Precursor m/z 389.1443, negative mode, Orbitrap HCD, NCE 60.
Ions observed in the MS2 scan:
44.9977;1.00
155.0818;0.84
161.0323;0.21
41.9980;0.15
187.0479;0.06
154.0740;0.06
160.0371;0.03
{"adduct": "[M+HCOO]-", "neutral_mass": "344.1460", "formula": "C15H19F3N4O2", "fragments": "41.9980 CNO-", "diagnostic_ions": "41.9980 = cyanate", "smiles": "CC(C)CNC(=O)N1CCN(c2ccnc(C(F)(F)F)c2)C(=O)C1"}
